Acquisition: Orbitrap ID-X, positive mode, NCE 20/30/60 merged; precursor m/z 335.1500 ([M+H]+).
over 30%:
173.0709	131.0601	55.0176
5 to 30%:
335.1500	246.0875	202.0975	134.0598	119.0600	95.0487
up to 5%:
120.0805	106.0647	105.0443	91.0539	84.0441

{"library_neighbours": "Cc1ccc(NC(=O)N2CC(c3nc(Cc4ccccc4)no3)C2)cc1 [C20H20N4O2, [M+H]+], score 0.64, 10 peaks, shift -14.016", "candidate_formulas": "C15H23FO7 (-0.2 ppm), C9H16F2N10O2 (+0.4 ppm), C19H18N4O2 (-0.8 ppm), C14H19ClN8 (+1.8 ppm), C13H24Cl2N6 (-3.7 ppm); 28 CHNOPSFCl formulas within 5 ppm", "formula": "C19H18N4O2", "precursor_ion": "C19H19N4O2+", "smiles": "Cc1ccccc1NC(=O)N1CC(c2nc(-c3ccccc3)no2)C1"}
